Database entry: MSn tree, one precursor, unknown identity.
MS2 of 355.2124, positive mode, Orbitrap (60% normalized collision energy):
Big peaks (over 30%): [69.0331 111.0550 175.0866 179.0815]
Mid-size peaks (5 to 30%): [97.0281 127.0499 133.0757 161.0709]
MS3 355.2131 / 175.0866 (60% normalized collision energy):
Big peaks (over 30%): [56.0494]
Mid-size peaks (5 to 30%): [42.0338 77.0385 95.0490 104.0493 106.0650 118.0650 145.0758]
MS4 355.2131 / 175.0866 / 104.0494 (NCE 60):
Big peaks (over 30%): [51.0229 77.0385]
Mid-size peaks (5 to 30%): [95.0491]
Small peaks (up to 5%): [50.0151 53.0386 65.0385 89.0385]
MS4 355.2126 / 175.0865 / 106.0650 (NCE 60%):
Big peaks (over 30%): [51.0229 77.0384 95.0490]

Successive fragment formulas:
C20H27N4O2+, minus C10H16N2O gives C10H11N2O+, minus C3H5NO gives C7H6N+
C20H27N4O2+, minus C10H16N2O gives C10H11N2O+, minus C3H3NO gives C7H8N+
Adduct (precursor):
[M+H]+
What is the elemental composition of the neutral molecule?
C20H26N4O2
Output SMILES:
Cn1ccnc1C1OCCC1C(=O)N1CCCN(c2ccccc2)CC1
